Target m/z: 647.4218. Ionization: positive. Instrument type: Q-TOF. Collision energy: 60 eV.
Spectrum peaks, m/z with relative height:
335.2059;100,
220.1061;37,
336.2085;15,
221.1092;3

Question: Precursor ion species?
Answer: [2M+Na]+
Question: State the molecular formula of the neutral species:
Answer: C15H28N4O3
Question: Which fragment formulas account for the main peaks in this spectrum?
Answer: 335.2059 C15H28N4NaO3+, 220.1061 C9H15N3NaO2+
Question: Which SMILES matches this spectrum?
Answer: CN1CCN(C(=O)CCNC(=O)N2CCCC(CO)C2)CC1
